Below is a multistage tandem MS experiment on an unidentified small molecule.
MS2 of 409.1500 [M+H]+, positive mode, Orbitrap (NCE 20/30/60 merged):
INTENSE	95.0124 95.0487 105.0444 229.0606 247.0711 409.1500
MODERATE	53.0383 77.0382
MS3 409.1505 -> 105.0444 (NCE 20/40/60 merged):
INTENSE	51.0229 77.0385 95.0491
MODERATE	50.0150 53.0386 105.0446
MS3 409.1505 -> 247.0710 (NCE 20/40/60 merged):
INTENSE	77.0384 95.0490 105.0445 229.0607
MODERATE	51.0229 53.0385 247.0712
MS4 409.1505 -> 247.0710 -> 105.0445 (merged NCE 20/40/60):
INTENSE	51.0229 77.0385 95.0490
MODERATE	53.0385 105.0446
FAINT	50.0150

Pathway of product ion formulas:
C21H21N4O5+ -(C15H16N2O5)-> C6H5N2+
Question: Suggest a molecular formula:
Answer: C21H20N4O5
Question: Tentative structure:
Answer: COc1cc(=O)n(-c2ccccc2)nc1C(=O)N1CCN(C(=O)c2ccco2)CC1
